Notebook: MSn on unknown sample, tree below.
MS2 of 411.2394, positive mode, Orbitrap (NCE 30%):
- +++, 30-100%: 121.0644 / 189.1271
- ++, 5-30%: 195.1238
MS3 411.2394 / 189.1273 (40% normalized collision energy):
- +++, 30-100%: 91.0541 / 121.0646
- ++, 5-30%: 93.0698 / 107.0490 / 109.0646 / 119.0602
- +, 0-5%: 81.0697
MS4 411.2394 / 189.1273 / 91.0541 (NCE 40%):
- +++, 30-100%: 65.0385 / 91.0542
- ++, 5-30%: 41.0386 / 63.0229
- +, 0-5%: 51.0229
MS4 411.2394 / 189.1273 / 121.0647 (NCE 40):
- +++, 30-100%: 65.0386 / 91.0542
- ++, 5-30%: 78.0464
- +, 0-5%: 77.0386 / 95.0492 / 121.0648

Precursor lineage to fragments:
C23H31N4O3+, minus C10H14N4O2 gives C13H17O+, minus C6H10O gives C7H7+
C23H31N4O3+, minus C10H14N4O2 gives C13H17O+, minus C5H8 gives C8H9O+
Precursor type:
[M+H]+
Which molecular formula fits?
C23H30N4O3
Deduced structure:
COc1ccccc1C1(C(=O)NC2CCCN(c3ccn(C)n3)C2=O)CCCCC1
